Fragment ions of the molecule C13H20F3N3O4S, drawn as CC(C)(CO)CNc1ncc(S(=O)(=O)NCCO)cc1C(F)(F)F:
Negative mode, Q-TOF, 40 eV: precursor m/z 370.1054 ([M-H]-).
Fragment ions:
strong (>30%): 247.106 [C11H14F3N2O-] 159.093 [C10H11N2-] 179.099 161.033 [C6H4F3N2-] 300.082 [C12H15FN3O3S-] 246.098
medium (5-30%): 173.034 [C7H4F3N2-] 256.055 280.077 223.054 [C10H11N2O2S-] 157.077 [C10H9N2-] 207.024 229.116 [C11H15F2N2O-] 320.088 [C12H16F2N3O3S-] 370.105 [C13H19F3N3O4S-] 193.079
